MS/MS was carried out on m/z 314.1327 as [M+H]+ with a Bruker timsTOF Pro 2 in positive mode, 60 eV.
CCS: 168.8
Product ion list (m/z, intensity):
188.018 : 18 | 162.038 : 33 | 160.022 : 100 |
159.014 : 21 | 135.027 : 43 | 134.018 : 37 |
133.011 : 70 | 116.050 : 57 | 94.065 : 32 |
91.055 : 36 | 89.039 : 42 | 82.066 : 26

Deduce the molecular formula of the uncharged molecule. C17H19N3OS
Structure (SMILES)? CN1CC2CN(C(=O)c3nc(-c4ccccc4)cs3)CC2C1
Substance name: 2-[(3aR,6aS)-5-methyl-octahydropyrrolo[3,4-c]pyrrole-2-carbonyl]-4-phenyl-1,3-thiazole
